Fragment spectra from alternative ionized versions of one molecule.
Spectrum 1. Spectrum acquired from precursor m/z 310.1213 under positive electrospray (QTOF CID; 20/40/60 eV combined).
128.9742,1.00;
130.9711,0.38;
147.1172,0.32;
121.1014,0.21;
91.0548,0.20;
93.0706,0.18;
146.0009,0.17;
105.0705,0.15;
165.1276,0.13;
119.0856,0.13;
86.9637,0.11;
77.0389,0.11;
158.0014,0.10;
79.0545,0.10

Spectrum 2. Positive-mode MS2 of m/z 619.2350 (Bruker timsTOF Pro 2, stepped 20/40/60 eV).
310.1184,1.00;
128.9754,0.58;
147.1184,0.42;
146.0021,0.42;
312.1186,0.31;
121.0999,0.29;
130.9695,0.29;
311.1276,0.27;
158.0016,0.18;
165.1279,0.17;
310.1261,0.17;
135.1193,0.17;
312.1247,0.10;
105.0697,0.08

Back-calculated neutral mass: 309.1140 from 310.1213 as [M+H]+; 309.1139 from 619.2350 as [2M+H]+.
Molecular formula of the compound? C16H20ClNO3. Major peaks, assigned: from the [M+H]+ precursor, 147.1172 C11H15+; 128.9742 C5H2ClO2+; 121.1014 C9H13+; 93.0706 C7H9+; 91.0548 C7H7+. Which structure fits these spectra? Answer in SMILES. O=C(c1ccoc1Cl)N1CC2(CCC2)C1C1CCOCC1. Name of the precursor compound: 2-(2-chlorofuran-3-carbonyl)-1-(oxan-4-yl)-2-azaspiro[3.3]heptane.
